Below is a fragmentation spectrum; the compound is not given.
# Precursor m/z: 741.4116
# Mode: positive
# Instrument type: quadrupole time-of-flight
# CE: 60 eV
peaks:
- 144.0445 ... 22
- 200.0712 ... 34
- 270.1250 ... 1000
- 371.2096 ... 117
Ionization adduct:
[2M+H]+
Peak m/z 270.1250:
C15H16N3O2+
MolecularFormula:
C20H26N4O3
What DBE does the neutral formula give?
10
What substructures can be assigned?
amide; tertiary amine; benzene ring; piperazine
Tentative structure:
CCN(CC)C(=O)CN1CCN(C(=O)c2cc(-c3ccccc3)on2)CC1
